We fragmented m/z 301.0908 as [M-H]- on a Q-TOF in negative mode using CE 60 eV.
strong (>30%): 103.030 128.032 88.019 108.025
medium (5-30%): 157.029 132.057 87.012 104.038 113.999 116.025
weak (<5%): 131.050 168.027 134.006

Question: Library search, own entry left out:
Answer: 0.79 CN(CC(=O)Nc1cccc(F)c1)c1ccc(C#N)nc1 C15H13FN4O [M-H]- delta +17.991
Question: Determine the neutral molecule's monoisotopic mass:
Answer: 302.0979
Question: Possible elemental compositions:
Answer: C15H12F2N4O (+0.5 ppm), C11H21Cl2FN2O2 (+5.5 ppm), C15H15FN4S (-6.8 ppm), C13H18O8 (-6.9 ppm), C14H20Cl2N2O (+9.3 ppm); 52 CHNOPSFCl formulas within 10 ppm
Question: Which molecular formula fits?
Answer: C15H12F2N4O
Question: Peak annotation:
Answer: 157.029 C8H3N3O-; 128.032 C6H4F2N-; 108.025 C6H3FN-; 103.030 C6H3N2-; 88.019 C6H2N-
Question: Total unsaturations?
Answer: 11
Question: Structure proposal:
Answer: CN(CC(=O)Nc1cc(F)cc(F)c1)c1ccc(C#N)nc1
Question: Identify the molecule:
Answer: 2-[(6-cyanopyridin-3-yl)(methyl)amino]-N-(3,5-difluorophenyl)acetamide
